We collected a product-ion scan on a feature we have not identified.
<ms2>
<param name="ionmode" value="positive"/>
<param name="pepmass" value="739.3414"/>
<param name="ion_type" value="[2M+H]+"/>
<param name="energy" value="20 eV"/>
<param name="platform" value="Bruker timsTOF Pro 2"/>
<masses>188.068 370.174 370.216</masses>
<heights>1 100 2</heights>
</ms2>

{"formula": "C18H22F3N3O2", "smiles": "CN1C(=O)CCC(C(=O)N2CCC(N)C2)C1c1ccc(C(F)(F)F)cc1"}
